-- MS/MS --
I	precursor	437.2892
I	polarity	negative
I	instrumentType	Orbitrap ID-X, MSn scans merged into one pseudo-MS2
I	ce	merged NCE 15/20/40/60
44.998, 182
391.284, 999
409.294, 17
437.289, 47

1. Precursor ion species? [M+HCOO]-
2. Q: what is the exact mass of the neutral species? 392.2927
3. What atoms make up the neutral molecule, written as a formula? C24H40O4
4. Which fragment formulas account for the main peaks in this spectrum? 391.284 C24H39O4-, 44.998 CHO2-
5. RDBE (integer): 5
6. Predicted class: Lipids and lipid-like molecules > Steroids and steroid derivatives > Bile acids, alcohols and derivatives
7. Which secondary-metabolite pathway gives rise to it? Terpenoids / Steroids
8. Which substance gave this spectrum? Hyodeoxycholic acid
9. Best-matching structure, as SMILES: CC(CCC(=O)O)C1CCC2C3CC(O)C4CC(O)CCC4(C)C3CCC12C
10. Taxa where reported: Mus musculus, Ginkgo biloba
